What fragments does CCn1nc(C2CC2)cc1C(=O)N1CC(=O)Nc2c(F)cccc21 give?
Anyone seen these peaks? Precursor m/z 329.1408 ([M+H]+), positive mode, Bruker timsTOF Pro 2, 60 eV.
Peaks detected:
dominant (> 30 %): 137.0517 [C7H6FN2+] 135.0563 77.0398
intermediate (5–30 %): 165.0465 [C8H6FN2O+] 163.0874 117.0456 90.0350 80.0506
